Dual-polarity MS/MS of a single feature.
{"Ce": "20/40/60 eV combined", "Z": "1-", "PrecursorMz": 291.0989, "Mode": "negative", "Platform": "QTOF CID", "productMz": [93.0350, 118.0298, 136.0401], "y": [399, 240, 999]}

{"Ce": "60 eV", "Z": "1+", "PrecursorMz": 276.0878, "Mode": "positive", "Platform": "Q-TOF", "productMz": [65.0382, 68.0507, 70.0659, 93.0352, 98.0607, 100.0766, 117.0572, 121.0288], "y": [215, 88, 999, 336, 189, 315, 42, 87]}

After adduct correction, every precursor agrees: 292.1062 from 291.0989 as [M-H]-, 292.1071 from 276.0878 as [M+H-NH3]+.
- Formula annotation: C14H16N2O5
- Which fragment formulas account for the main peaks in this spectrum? from the [M+H-NH3]+ precursor, 100.0766 C5H10NO+; 98.0607 C5H8NO+; 93.0352 C6H5O+; 70.0659 C4H8N+; 65.0382 C5H5+
- Best-matching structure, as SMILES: NC(=O)c1ccc(OCC(=O)N2CCCC2C(=O)O)cc1
